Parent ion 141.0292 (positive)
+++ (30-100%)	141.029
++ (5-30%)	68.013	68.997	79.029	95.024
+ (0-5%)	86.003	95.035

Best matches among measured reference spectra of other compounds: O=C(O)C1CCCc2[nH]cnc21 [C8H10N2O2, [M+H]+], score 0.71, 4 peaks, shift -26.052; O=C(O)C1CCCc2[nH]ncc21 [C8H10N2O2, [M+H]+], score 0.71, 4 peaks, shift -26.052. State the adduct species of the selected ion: [M+H]+. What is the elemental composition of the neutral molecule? C5H4N2O3. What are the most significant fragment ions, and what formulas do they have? 95.024 C4H3N2O+, 79.029 C4H3N2+. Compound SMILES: O=C(O)c1c[nH]ncc1=O. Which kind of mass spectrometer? Orbitrap ID-X. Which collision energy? NCE 20/45/60 merged.
